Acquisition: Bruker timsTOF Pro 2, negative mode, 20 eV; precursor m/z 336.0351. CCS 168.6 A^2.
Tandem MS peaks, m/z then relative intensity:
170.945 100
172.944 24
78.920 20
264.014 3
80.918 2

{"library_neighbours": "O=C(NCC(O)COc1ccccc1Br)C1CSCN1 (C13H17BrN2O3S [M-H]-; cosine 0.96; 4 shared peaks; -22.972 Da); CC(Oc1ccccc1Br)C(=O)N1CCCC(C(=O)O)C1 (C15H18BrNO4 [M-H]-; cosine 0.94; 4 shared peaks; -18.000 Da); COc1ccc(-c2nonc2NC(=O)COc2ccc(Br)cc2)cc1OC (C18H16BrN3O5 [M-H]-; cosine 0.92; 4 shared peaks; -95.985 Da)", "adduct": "[M-H]-", "formula": "C14H16BrN3O2", "fragments": "264.014 C11H11BrN3-, 170.945 C6H4BrO-, 78.920 Br-", "groups": "amide, benzene ring, pyrazole, aryl bromide", "smiles": "CC(Oc1ccccc1Br)C(=O)NCc1ccnn1C", "name": "2-(2-bromophenoxy)-N-[(1-methyl-1H-pyrazol-5-yl)methyl]propanamide"}
